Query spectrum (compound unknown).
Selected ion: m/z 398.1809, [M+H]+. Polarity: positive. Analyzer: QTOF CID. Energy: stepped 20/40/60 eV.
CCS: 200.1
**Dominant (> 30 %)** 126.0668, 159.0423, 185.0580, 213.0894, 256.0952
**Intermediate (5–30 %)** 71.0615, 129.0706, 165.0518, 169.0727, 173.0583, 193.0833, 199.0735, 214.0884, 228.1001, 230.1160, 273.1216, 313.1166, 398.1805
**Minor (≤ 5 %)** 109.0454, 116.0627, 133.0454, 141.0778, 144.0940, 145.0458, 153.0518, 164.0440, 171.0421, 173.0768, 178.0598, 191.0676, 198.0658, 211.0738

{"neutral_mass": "397.1726", "fragments": "256.0952 C13H13F3NO+; 230.1160 C12H15F3N+; 213.0894 C12H12F3+; 185.0580 C10H8F3+; 159.0423 C8H6F3+", "formula": "C18H22F3N5O2", "groups": "aniline nitrogen, urea, benzene ring, piperidine, trifluoromethyl", "smiles": "CN(C)c1noc(CNC(=O)N2CCC(c3ccc(C(F)(F)F)cc3)CC2)n1"}
